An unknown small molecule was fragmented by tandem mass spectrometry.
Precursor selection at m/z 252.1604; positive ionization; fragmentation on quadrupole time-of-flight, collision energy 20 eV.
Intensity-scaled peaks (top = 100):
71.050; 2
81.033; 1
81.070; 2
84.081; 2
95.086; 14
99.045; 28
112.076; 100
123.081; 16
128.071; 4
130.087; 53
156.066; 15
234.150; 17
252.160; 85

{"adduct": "[M+H]+", "formula": "C14H21NO3", "smiles": "CN(C(=O)CC1=CCCCC1)C1CC(C(=O)O)C1"}
